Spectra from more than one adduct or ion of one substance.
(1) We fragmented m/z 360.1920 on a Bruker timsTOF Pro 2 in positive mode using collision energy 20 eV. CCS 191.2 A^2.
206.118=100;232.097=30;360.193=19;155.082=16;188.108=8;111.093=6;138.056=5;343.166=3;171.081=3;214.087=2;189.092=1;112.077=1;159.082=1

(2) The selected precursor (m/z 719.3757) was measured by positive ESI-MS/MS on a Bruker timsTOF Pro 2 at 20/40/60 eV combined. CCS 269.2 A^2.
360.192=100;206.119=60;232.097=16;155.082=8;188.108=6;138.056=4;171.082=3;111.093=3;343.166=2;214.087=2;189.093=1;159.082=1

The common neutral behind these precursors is 359.1847 from 360.1920 as [M+H]+; 359.1842 from 719.3757 as [2M+H]+.
Question: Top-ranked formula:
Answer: C19H25N3O4
Question: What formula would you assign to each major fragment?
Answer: from the [2M+H]+ precursor, 360.192 C19H26N3O4+, 232.097 C13H14NO3+, 206.119 C12H16NO2+, 188.108 C12H14NO+, 155.082 C7H11N2O2+
Question: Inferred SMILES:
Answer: NC(=O)C1CCC(NC(=O)N2CCC(c3ccccc3C(=O)O)CC2)C1
